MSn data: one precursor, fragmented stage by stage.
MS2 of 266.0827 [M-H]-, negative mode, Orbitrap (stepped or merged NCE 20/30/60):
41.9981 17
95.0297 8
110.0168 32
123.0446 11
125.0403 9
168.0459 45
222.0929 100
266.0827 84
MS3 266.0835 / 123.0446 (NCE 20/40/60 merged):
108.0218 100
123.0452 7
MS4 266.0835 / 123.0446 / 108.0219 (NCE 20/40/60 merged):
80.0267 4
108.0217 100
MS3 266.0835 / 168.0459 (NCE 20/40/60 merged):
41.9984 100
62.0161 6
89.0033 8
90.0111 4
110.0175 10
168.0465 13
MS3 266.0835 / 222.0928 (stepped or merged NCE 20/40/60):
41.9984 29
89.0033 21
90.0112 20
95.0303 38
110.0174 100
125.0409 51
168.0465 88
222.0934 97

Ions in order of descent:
C13H13FNO4-, minus C2H7FO3 gives C11H6NO-
C13H13FNO4-, minus CO2 gives C12H13FNO2-
{"formula": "C13H14FNO4", "smiles": "C(=O)(O)C1CCN(C(=O)c2ccc(F)c(OC)c2)C1"}
